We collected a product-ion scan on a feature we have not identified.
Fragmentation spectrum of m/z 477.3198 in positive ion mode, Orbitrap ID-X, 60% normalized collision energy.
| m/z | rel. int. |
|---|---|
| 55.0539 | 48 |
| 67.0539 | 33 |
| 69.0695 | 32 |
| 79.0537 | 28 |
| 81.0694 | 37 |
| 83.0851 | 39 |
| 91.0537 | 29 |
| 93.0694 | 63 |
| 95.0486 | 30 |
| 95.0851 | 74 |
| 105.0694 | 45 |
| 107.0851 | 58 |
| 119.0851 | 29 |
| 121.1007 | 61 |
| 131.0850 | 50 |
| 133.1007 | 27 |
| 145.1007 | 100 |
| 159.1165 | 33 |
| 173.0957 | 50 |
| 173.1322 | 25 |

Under [M+H]+, neutral M equals 477.3198 - 1.0073 = 476.3125 Da.
Formula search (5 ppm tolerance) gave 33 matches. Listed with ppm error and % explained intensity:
C32H44OS +2.6 ppm, 100%
C28H44O6 -2.7 ppm, 100%
C24H40N6O4 +3.0 ppm, 100%
Rather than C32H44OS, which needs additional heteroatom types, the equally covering C28H44O6 is selected (-2.7 ppm, RDBE 7).
Fragments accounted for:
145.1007 C11H13+, loss of C17H32O6
121.1007 C9H13+, loss of C19H32O6
107.0851 C8H11+, loss of C20H34O6
95.0851 C7H11+, loss of C21H34O6
93.0694 C7H9+, loss of C21H36O6
So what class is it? Steroids and steroid derivatives / Bile acids, alcohols and derivatives
Reported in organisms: Polyporus umbellatus
Result: Ergosta-7,24(28)-dien-6-one, 2,3,14,20,22-pentahydroxy-, (2beta,3beta,5beta,22R)- | C28H44O6 | C=C(CC(O)C(C)(O)C1CCC2(O)C3=CC(=O)C4CC(O)C(O)CC4(C)C3CCC12C)C(C)C
